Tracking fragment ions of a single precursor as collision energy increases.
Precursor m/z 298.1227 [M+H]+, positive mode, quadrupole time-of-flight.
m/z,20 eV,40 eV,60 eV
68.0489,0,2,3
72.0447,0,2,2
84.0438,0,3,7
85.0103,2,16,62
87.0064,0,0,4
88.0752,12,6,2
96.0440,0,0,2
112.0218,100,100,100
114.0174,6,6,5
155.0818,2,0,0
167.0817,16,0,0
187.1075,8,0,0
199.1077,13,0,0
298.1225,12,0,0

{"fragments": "199.1077 C9H15N2O3+; 167.0817 C8H11N2O2+; 112.0218 C5H6NS+; 88.0752 C4H10NO+", "formula": "C13H19N3O3S", "smiles": "COCCN(Cc1scnc1C)C(=O)C1CCC(=O)N1"}
